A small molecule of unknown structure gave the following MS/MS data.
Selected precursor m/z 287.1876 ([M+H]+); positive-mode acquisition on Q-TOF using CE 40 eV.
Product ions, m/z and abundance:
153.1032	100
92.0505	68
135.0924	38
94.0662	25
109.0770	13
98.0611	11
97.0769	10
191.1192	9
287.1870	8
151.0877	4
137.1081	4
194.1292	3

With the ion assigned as [M+H]+, the free molecule has mass 287.1876 - 1.0073 = 286.1803.
Entry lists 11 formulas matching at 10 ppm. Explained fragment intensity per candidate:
C13H23FN4O2 -0.6 ppm, 97%
C16H22N4O +3.4 ppm, 100%
C13H26N4OS -8.4 ppm, 97%
Note: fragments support C16H22N4O best. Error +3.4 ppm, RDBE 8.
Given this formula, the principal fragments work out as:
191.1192 C11H15N2O+, loss of C5H8N2
153.1032 C8H13N2O+, loss of C8H10N2
151.0877 C8H11N2O+, loss of C8H12N2
135.0924 C8H11N2+, loss of C8H12N2O
109.0770 C6H9N2+, loss of C10H14N2O
98.0611 C5H8NO+, loss of C11H15N3
97.0769 C5H9N2+, loss of C11H14N2O
94.0662 C6H8N+, loss of C10H15N3O
92.0505 C6H6N+, loss of C10H17N3O
Hence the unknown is n1c(C)cc(C)n1CC1CN(Cc2cccnc2)CCO1, corresponding to C16H22N4O.
